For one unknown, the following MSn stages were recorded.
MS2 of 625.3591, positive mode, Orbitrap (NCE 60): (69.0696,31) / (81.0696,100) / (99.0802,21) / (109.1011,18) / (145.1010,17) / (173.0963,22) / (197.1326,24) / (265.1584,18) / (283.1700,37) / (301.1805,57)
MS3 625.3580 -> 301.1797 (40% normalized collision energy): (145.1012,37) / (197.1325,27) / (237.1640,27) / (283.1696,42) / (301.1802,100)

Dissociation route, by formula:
C33H53O11+ -(C14H28O8)-> C19H25O3+
- The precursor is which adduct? [M+H-H2O]+
- Top-ranked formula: C33H54O12
- Class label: Steroids and steroid derivatives / Bile acids, alcohols and derivatives
- Biosynthetic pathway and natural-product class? Terpenoids > Steroids > Ecdysteroids
- Structure, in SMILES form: CC(C)(CCC(O)C(C)(O)C1CCC2(O)C3=CC(=O)C4CC(O)C(O)CC4(C)C3CCC12C)OC1OC(CO)C(O)C(O)C1O
